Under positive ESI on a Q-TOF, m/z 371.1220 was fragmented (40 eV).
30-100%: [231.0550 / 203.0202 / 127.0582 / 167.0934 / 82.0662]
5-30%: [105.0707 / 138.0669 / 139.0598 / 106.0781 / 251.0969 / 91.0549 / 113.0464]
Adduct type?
[M+H]+
Based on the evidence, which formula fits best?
C15H22N4O3S2
Structure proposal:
c1(C2CCN(S(=O)(=O)c3ccc(C(C)(C)C)s3)CC2)nc(=O)[nH][nH]1
Structure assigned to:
5-{1-[(5-tert-butylthiophen-2-yl)sulfonyl]piperidin-4-yl}-2,3-dihydro-1H-1,2,4-triazol-3-one
